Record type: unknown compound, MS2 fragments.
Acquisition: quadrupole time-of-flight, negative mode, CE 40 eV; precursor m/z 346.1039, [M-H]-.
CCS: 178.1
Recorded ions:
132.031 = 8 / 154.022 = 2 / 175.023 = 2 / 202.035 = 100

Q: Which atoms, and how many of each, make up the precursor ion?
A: C15H11F3N7-
Q: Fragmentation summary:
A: 202.035 C6H3F3N5-; 132.031 C5H2N5-
Q: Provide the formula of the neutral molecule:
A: C15H12F3N7
Q: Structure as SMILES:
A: CC(Nc1cc(C(F)(F)F)nc2ncnn12)c1nc2ccccc2[nH]1
Q: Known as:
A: N-[1-(1H-1,3-benzodiazol-2-yl)ethyl]-5-(trifluoromethyl)-[1,2,4]triazolo[1,5-a]pyrimidin-7-amine
